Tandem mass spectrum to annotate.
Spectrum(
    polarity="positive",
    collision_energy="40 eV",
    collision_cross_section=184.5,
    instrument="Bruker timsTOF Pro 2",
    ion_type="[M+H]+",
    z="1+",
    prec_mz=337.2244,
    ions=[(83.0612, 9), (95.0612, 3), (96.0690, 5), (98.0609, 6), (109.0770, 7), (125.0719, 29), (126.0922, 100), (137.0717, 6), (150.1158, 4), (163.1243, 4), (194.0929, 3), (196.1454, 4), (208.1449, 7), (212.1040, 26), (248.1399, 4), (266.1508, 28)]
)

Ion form [M+H]+; neutral M computed as 337.2244 - 1.0073 = 336.2171.
Mass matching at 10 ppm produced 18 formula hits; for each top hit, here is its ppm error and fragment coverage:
C10H28N10OS +0.9 ppm, 79%
C17H28N4O3 +2.9 ppm, 100%
C12H29ClN8O +5.5 ppm, 74%
C11H29N8O2P +6.0 ppm, 96%
C10H25FN10O2 +7.5 ppm, 96%
On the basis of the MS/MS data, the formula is C17H28N4O3 (+2.9 ppm; 6 rings and double bonds).
Fragment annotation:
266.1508 C13H20N3O3+, loss of C4H9N
212.1040 C9H14N3O3+, loss of C8H15N
208.1449 C11H18N3O+, loss of C6H11NO2
126.0922 C7H12NO+, loss of C10H17N3O2
125.0719 C6H9N2O+, loss of C11H20N2O2
109.0770 C6H9N2+, loss of C11H20N2O3
83.0612 C4H7N2+, loss of C13H22N2O3
Structure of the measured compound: 2-(cyclopropylmethoxy)-N-{[(2S,3S)-4-ethyl-3-(1-methyl-1H-imidazol-5-yl)morpholin-2-yl]methyl}acetamide, C17H28N4O3, CCN1CCOC(CNC(=O)COCC2CC2)C1c1cncn1C.
